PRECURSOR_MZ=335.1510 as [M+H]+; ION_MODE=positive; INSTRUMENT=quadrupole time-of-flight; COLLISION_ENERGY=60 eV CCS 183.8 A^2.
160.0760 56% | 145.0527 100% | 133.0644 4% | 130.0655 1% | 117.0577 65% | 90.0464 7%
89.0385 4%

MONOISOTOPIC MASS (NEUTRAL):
334.1430
Possible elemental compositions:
C19H18N4O2 (+2.2 ppm), C11H22F4N4OS (-4.0 ppm), C12H23FN6S2 (+8.3 ppm); 57 CHNOPSFCl formulas within 10 ppm
Neutral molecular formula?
C19H18N4O2
Looking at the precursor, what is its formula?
C19H19N4O2+
Assign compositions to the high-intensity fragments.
160.0760 C10H10NO+, 117.0577 C8H7N+, 90.0464 C7H6+, 89.0385 C7H5+
Substructure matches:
amide, methoxy, aniline nitrogen, nitrile, benzene ring, indole
Give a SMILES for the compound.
C(=O)(Cc1c[nH]c2ccc(OC)cc12)Nc1cc(C#N)ccc1NC
